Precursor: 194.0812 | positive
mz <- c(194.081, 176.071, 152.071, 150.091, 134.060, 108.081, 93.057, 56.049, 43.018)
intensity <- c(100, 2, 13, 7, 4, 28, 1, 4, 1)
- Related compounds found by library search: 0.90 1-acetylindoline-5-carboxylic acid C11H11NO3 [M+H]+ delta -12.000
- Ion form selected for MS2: [M+H]+
- Elemental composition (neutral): C10H11NO3
- Calculated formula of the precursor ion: C10H12NO3+
- Structural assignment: CC(=O)N(C)c1ccc(C(=O)O)cc1
- Instrument: Orbitrap ID-X
- Collision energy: NCE 20%
